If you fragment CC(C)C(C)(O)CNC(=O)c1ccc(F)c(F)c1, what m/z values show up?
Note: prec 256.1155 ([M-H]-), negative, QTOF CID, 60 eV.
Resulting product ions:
mz,intensity,formula
73.0080,543,C6H-
93.0142,999,C6H2F-
113.0210,221,C6H3F2-
CCS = 167.0
